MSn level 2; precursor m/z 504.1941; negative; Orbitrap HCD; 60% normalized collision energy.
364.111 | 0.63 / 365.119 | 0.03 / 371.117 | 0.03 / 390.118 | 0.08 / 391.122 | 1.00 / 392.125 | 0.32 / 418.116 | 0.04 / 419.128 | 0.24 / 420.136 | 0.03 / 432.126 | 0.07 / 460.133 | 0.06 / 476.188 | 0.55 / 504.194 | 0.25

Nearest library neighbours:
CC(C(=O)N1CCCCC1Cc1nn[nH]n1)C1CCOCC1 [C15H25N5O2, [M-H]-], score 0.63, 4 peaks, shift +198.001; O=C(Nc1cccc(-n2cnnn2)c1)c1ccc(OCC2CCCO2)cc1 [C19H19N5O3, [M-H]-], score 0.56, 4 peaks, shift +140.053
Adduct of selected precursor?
[M-H]-
What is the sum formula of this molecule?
C29H24FN7O
Hydrogen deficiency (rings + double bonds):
21
SMILES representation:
CC(C)CC(=O)Nc1cncc(-c2ccc3[nH]nc(-c4nc5c(-c6cccc(F)c6)cncc5[nH]4)c3c2)c1
Name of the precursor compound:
Adavivint
